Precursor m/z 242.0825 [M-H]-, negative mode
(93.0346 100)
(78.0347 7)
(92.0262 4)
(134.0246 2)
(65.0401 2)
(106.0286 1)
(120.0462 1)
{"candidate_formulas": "C14H13NO3 (+1.0 ppm), C9H16F3NOS (-2.9 ppm), C6H17N3O5S (+3.6 ppm), C9H14ClN5O (+4.5 ppm), C7H10FN7O2 (+7.3 ppm); 18 CHNOPSFCl formulas within 10 ppm", "formula": "C14H13NO3", "precursor_ion": "C14H12NO3-", "smiles": "CN(C(=O)Oc1ccccc1)c1ccc(O)cc1", "instrument": "Bruker timsTOF Pro 2", "collision_energy": "60 eV", "ccs": "162.1"}
